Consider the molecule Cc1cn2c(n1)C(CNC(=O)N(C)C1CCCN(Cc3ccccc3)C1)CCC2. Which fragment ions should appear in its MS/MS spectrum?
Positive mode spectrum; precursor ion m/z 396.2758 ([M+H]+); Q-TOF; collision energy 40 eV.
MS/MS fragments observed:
mass;rel. int.
192.1137;100.0
174.1279;10.3
136.0999;7.4
